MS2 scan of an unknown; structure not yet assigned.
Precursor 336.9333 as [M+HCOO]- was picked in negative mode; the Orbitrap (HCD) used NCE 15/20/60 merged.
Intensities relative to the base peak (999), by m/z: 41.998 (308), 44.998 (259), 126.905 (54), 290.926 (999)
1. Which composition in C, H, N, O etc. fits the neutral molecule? C7H5IN2O3
2. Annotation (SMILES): c1(I)ccc(C(N)=O)cc1[N+](=O)[O-]
3. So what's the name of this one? 4-Iodo-3-nitrobenzamide
